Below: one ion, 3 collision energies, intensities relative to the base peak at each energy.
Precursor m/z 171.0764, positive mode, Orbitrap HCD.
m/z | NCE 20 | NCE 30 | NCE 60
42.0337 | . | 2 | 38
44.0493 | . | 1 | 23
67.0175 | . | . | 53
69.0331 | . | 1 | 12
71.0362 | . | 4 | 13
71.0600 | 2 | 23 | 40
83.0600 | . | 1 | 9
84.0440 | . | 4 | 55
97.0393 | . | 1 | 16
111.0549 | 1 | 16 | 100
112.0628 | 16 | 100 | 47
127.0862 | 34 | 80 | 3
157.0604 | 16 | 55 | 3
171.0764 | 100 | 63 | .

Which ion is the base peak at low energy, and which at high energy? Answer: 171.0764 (C7H11N2O3+) and 111.0549 (C5H7N2O+), respectively.
Which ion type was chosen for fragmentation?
[M+H]+
Annotate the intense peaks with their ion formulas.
157.0604 C6H9N2O3+, 127.0862 C6H11N2O+, 112.0628 C5H8N2O+, 111.0549 C5H7N2O+, 97.0393 C4H5N2O+
What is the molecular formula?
C7H10N2O3
Report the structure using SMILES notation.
Cc1nn(C)c(OC)c1C(=O)O
